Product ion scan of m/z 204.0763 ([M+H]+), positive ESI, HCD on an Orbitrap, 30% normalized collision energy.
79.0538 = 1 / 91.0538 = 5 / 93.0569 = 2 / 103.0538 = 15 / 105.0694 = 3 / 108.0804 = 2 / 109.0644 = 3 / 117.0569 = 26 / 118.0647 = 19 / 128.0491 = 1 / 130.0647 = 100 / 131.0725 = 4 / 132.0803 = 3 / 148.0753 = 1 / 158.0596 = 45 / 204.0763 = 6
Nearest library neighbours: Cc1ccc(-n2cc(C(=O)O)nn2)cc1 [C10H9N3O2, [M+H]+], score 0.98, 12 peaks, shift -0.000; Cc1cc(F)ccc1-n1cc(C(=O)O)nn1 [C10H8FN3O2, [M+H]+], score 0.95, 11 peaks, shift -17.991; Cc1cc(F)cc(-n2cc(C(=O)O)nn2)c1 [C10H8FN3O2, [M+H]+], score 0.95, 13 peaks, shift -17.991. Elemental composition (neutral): C10H9N3O2. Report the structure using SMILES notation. Cc1cccc(-n2cc(C(=O)O)nn2)c1.
